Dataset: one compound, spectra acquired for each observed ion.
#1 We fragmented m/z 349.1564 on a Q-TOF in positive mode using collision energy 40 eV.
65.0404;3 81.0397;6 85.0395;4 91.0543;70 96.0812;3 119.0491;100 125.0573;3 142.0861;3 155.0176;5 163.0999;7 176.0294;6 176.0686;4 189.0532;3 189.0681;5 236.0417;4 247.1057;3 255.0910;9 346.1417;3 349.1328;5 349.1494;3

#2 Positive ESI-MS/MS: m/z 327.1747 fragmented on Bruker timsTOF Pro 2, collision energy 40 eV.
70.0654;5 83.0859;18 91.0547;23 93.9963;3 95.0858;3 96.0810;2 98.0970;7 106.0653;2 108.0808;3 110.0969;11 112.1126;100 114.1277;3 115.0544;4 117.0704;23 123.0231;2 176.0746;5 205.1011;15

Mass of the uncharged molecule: 326.1672 from 349.1564 as [M+Na]+; 326.1674 from 327.1747 as [M+H]+.
Question: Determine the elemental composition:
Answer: C16H26N2O3S
Question: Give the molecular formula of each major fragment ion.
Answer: from the [M+Na]+ precursor, 255.0910 C13H16N2NaS+; 119.0491 C8H7O+; 96.0812 C6H10N+; 91.0543 C7H7+
Question: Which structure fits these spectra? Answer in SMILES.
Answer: CC1CC(C)CN(S(=O)(=O)NCC(O)Cc2ccccc2)C1
